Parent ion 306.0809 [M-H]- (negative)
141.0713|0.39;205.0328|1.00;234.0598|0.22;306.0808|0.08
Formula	C15H17NO4S
Precursor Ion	C15H16NO4S-
Fragments	234.0598 C12H12NO2S-, 205.0328 C11H9O2S-, 141.0713 C11H9-
Groups	carboxylic acid, sulfonamide, benzene ring
Smiles	c1cccc2ccc(C)c(S(=O)(=O)N(C)C(C)C(=O)O)c12
Instrument	Bruker timsTOF Pro 2
Collision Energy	20 eV
Ccs	169.3
